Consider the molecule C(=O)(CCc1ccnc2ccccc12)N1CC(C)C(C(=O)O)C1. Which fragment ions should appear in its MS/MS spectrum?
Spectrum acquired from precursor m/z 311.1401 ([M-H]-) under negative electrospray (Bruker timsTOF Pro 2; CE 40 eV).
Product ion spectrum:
156.082 100
128.071 74
154.066 33
128.050 28
182.061 17
199.088 14
153.058 14
267.150 7
181.053 5
CCS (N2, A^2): 178.7
